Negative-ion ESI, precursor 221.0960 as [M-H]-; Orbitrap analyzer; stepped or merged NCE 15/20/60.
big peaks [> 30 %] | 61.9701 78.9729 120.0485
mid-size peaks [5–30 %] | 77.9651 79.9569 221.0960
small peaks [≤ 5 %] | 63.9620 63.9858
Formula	C8H18N2O3S
Class	Amino acids, peptides, and analogues
Smiles	CCCCS(=N)(=O)CCC(N)C(=O)O
